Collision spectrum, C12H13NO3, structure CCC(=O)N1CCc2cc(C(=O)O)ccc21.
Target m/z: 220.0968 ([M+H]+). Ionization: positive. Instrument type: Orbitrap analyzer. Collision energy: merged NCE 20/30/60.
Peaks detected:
high: [118.065 [C8H8N+] 120.081 [C8H10N+] 164.071 [C9H10NO2+] 220.097 [C12H14NO3+]]
mid: [57.033 [C3H5O+] 91.054 [C7H7+] 103.054 [C8H7+] 119.073 [C8H9N+] 146.060 [C9H8NO+] 176.107 [C11H14NO+]]
low: [95.049 [C6H7O+]]
